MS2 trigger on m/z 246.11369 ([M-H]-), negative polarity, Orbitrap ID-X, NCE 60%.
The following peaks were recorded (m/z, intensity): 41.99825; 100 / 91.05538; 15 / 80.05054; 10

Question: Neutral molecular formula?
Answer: C14H17NO3
Question: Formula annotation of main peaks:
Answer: 91.05538 C7H7-; 80.05054 C5H6N-; 41.99825 CNO-
Question: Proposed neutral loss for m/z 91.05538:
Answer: C7H9NO3
Question: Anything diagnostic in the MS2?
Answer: 41.99825 = cyanate
Question: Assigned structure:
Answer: Cc1cccc(C(=O)NC2CCC(C(=O)O)C2)c1
